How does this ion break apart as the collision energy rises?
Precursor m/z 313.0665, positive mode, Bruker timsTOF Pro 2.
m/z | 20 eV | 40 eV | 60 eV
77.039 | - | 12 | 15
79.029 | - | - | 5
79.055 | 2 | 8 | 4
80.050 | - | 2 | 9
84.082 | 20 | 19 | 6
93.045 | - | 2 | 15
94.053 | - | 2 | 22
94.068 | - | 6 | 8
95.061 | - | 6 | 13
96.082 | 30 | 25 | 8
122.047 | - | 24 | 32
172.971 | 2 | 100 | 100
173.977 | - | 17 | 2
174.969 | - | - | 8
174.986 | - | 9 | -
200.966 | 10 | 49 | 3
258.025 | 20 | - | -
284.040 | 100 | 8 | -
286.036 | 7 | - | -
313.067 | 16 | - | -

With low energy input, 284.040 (C11H15BrN3O+) is the prominent product ion; with high energy input, 172.971 (C5H6BrN2+) is.
What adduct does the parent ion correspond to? [M+H]+. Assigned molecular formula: C12H17BrN4O. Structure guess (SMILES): C1C(NC(=O)Cc2c(Br)cnn2C)CC12CC2N. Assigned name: N-{1-aminospiro[2.3]hexan-5-yl}-2-(4-bromo-1-methyl-1H-pyrazol-5-yl)acetamide.
